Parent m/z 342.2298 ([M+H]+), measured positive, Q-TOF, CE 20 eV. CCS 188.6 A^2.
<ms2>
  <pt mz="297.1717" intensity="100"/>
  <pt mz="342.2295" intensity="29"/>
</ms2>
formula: C19H27N5O
fragments: 297.1717 C17H21N4O+
neutral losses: C2H7N (dimethylamine or ethylamine) to 297.1717
groups: alcohol, tertiary amine, benzene ring, pyrrolidine, pyrimidine
smiles: CN(C)C(CNc1cc(N2CCCC2CO)ncn1)c1ccccc1
